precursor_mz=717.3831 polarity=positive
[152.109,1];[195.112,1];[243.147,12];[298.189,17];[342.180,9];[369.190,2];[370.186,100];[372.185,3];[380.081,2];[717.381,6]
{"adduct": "[2M+Na]+", "formula": "C17H25N5O3", "smiles": "COC(=O)c1cn(C2CCN(C(C)c3ncc(C(C)(C)C)o3)C2)nn1", "name": "methyl 1-{1-[1-(5-tert-butyl-1,3-oxazol-2-yl)ethyl]pyrrolidin-3-yl}-1H-1,2,3-triazole-4-carboxylate", "instrument": "Bruker timsTOF Pro 2", "collision_energy": "20/40/60 eV combined", "ccs": "261.4"}
